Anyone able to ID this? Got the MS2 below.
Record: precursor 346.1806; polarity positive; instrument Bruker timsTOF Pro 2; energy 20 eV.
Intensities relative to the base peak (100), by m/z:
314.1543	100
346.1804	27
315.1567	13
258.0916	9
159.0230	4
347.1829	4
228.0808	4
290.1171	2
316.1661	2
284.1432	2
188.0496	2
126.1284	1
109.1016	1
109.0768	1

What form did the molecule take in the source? [M+H]+. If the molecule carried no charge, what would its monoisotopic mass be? 345.1722. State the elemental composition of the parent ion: C15H28N3O4S+. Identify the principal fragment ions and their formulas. 314.1543 C14H24N3O3S+, 258.0916 C10H16N3O3S+, 228.0808 C9H14N3O2S+. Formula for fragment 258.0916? C10H16N3O3S+. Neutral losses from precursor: CH4O (methanol) to 314.1543. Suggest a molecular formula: C15H27N3O4S. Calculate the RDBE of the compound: 4. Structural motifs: methoxy; sulfonamide; pyrazole. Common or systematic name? 1-(methoxymethyl)-3,5-dimethyl-N-(2,2,5,5-tetramethyloxolan-3-yl)-1H-pyrazole-4-sulfonamide. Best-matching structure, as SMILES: COCn1nc(C)c(S(=O)(=O)NC2CC(C)(C)OC2(C)C)c1C.
